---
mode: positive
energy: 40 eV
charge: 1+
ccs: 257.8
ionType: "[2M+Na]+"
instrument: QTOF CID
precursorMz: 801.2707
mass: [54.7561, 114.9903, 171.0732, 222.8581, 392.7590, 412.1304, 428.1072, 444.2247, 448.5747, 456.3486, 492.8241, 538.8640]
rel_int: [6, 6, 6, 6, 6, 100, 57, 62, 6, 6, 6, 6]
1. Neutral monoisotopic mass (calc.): 389.1409
2. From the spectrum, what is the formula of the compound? C19H23N3O4S
3. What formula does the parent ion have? C38H46N6NaO8S2+
4. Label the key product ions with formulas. 412.1304 C19H23N3NaO4S+
5. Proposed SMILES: NC(=O)C1Cc2ccccc2CN1Cc1ccc(S(=O)(=O)N2CCCC2)o1
